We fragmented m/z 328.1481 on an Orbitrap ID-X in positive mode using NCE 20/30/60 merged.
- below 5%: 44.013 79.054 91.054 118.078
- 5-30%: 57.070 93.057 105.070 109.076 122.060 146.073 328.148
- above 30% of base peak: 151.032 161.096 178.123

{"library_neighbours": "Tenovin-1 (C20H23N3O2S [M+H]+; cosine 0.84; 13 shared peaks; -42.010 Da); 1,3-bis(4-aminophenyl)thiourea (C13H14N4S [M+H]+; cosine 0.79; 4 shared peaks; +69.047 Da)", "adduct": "[M+H]+", "candidate_formulas": "C18H21N3OS (+0.9 ppm), C8H19F2N9OS (+2.1 ppm), C12H24Cl2FN5 (+4.7 ppm); 21 CHNOPSFCl formulas within 5 ppm", "formula": "C18H21N3OS", "groups": "amide; aniline nitrogen; benzene ring", "smiles": "CC(C)(C)c1ccc(C(=O)NC(=S)Nc2ccc(N)cc2)cc1", "name": "Tenovin-3"}
